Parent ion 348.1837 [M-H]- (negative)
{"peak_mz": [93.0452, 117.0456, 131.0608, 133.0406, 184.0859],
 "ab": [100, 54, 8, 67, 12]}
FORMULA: C20H23N5O
FRAGMENTS: 133.0406 C7H5N2O-, 131.0608 C8H7N2-, 117.0456 C7H5N2-, 93.0452 C5H5N2-
NAME: 2-[2-(1-ethyl-1H-1,3-benzodiazol-2-yl)pyrrolidin-1-yl]-N-(pyridin-3-yl)acetamide
SMILES: c1ccc2c(c1)nc(C1CCCN1CC(=O)Nc1cccnc1)n2CC
INSTRUMENT: Bruker timsTOF Pro 2
COLLISION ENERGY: 60 eV
CCS: 189.0
